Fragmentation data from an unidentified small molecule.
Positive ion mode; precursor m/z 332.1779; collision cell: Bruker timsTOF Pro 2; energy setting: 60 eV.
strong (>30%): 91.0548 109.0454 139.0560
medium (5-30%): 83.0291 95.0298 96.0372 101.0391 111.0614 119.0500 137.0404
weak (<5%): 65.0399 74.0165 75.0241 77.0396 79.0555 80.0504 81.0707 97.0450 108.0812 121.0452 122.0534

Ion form [M+H]+; neutral M computed as 332.1779 - 1.0073 = 331.1706.
36 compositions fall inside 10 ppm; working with C18H22FN3O2 (+3.1 ppm; RDBE 9).
Can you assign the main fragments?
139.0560 C8H8FO+, loss of C10H15N3O
137.0404 C8H6FO+, loss of C10H17N3O
122.0534 C8H7F+, loss of C10H16N3O2
121.0452 C8H6F+, loss of C10H17N3O2
111.0614 C7H8F+, loss of C11H15N3O2
109.0454 C7H6F+, loss of C11H17N3O2; fluorobenzyl
96.0372 C6H5F+, loss of C12H18N3O2
95.0298 C6H4F+, loss of C12H19N3O2
91.0548 C7H7+, loss of C11H16FN3O2; benzyl/tropylium
Substructures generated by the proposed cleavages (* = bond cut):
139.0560 *Cc1cc(CO)ccc1F
137.0404 *Cc1cc(CO)ccc1F
122.0534 *Cc1ccc(F)c(C*)c1
121.0452 *Cc1ccc(F)c(C*)c1
Match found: C18H22FN3O2 / Cc1noc(C23CCCC2CN(Cc2cc(CO)ccc2F)C3)n1
